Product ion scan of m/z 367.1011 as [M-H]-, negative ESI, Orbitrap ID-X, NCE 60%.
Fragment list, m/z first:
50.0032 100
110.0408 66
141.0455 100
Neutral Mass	368.1085
Formula	C19H14F2N4O2
Precursor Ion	C19H13F2N4O2-
Fragments	141.0455 C9H5N2-; 110.0408 C6H5FN-; 50.0032 C3N-
Groups	amide; benzene ring; pyrazole; aryl fluoride
Smiles	C=CC(=O)Nc1cc(NC(=O)c2cnn(-c3ccccc3F)c2)ccc1F
